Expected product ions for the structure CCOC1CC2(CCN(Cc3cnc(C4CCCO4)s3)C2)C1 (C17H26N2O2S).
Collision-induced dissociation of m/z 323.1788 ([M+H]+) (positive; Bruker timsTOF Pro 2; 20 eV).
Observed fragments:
108.0816(3) [C7H10N+] 135.0684(3) 140.0168(3) [C6H6NOS+] 154.1232(6) [C9H16NO+] 156.1390(7) [C9H18NO+] 168.0484(100) [C8H10NOS+] 170.0638(4) [C8H12NOS+] 323.1796(65) [C17H27N2O2S+]
